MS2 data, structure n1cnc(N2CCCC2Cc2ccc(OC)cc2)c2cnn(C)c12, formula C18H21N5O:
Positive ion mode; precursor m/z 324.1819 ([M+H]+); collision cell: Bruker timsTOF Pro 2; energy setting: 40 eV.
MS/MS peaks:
M (5-30%): [147.081 [C10H11O+]; 150.078 [C6H8N5+]; 174.079 [C8H8N5+]; 202.110 [C10H12N5+]]
S (30-100%): [121.065 [C8H9O+]; 162.078 [C7H8N5+]; 324.183 [C18H22N5O+]]
